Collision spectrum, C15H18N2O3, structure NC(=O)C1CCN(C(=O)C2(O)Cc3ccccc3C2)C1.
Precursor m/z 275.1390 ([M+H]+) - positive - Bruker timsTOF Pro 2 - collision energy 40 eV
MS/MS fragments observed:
strong (>30%): 98.0611 [C5H8NO+] 115.0550 [C9H7+] 124.0401 [C6H6NO2+] 133.0655 [C9H9O+] 143.0498 [C10H7O+]
medium (5-30%): 70.0663 [C4H8N+] 86.0612 [C4H8NO+] 96.0454 [C5H6NO+] 105.0708 [C8H9+] 115.0872 [C5H11N2O+] 141.0668 [C6H9N2O2+]
weak (<5%): 91.0553 [C7H7+]
